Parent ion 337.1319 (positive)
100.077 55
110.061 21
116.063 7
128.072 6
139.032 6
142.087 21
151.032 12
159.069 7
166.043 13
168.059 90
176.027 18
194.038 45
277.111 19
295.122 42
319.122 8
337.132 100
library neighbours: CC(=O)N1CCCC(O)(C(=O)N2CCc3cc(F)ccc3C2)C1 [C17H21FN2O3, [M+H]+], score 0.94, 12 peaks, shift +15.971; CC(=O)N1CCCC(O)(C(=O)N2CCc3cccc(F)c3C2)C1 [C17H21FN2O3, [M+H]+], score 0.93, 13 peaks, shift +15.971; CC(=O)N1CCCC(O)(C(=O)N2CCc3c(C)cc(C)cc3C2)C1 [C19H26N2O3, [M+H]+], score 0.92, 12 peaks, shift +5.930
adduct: [M+H]+
formula: C17H21ClN2O3
fragments: 194.038 C10H9ClNO+; 168.059 C9H11ClN+; 100.077 C5H10NO+
name: 1-[3-(6-chloro-1,2,3,4-tetrahydroisoquinoline-2-carbonyl)-3-hydroxypiperidin-1-yl]ethan-1-one
smiles: CC(=O)N1CCCC(O)(C(=O)N2CCc3cc(Cl)ccc3C2)C1
instrument: Bruker timsTOF Pro 2
collision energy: 20/40/60 eV combined
ccs: 178.3
